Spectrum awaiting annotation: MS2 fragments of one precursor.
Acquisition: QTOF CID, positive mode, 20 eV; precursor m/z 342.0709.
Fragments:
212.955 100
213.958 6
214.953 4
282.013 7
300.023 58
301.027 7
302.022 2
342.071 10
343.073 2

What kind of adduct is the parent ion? [M+H]+. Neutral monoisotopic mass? 341.0627. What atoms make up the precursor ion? C15H21BrNO3+. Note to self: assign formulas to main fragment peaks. 300.023 C12H15BrNO3+; 282.013 C12H13BrNO2+; 212.955 C8H6BrO2+. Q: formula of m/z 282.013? C12H13BrNO2+. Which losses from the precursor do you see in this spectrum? C3H6 (propene) to 300.023. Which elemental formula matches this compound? C15H20BrNO3. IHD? 6. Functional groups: amide; methoxy; benzene ring; aryl bromide. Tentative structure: COc1ccc(Br)c(C(=O)NC2CC(OC(C)C)C2)c1.
